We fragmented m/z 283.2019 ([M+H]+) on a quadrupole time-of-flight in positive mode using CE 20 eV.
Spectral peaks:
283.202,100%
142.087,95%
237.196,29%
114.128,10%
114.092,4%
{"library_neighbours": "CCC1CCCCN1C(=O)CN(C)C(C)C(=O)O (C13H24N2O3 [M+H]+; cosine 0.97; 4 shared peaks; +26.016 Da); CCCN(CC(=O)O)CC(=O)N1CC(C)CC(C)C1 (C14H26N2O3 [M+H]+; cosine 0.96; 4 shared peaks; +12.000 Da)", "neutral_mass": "282.1943", "formula": "C15H26N2O3", "rdbe": "4", "smiles": "CN(C(=O)CN1CCCCC1C(=O)O)C1CCCCC1"}
